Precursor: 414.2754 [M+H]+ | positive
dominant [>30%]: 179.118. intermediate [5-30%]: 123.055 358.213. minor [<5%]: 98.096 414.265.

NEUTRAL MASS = 413.2678
FORMULA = C24H35N3O3
GROUPS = amide; benzene ring; pyrazole
SMILES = C(C)Oc1ccc(C2(CNC(=O)c3c(C)nn(C(C)(C)C)c3C)CCOCC2)cc1
INSTRUMENT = Orbitrap ID-X
COLLISION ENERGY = NCE 20
